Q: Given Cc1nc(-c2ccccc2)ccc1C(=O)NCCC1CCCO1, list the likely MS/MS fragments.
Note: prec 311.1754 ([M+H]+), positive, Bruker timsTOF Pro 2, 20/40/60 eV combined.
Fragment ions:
104.0501 <2> C7H6N+
115.0551 <8>
128.0612 <3>
141.0708 <28>
151.0549 <2> C12H7+
153.0591 <4> C11H7N+
167.0739 <22> C12H9N+
168.0815 <69> C12H10N+
170.0957 <5> C12H12N+
196.0763 <68> C13H10NO+
198.0898 <4>
311.1760 <100> C19H23N2O2+
